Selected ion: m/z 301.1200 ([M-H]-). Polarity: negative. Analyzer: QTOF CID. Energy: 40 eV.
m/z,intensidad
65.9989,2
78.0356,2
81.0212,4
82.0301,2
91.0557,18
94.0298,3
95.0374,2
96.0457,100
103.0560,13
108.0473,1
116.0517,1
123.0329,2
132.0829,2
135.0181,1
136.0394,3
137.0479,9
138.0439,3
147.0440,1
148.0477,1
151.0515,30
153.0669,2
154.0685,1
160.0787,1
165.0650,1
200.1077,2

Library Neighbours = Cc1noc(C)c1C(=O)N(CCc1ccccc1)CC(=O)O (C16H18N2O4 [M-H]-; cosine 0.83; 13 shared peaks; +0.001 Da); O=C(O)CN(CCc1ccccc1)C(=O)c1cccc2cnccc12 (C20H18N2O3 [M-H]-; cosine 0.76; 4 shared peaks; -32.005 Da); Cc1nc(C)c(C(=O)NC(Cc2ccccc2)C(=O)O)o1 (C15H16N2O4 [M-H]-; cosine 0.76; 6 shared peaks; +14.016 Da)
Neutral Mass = 302.1267
Formula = C16H18N2O4
Smiles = Cc1noc(C)c1C(=O)N(C)C(Cc1ccccc1)C(=O)O
